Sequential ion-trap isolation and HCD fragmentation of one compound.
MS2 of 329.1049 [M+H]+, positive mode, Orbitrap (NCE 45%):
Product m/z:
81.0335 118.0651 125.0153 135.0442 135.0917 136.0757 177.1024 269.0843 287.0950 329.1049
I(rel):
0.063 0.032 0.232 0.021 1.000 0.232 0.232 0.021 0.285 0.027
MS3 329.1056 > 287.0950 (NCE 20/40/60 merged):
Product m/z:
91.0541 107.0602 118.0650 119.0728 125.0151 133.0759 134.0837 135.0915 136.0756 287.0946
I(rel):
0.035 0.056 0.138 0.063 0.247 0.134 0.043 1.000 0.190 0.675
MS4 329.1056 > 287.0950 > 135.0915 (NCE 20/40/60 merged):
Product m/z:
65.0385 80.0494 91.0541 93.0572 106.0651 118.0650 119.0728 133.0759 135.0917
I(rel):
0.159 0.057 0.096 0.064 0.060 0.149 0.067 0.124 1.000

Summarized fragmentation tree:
C18H18ClN2O2+ -(C2H2O)-> C16H16ClN2O+ -(C8H5ClO)-> C8H11N2+
FORMULA: C18H17ClN2O2
SMILES: CC(=O)N1CCc2ccc(NC(=O)Cc3ccc(Cl)cc3)cc21
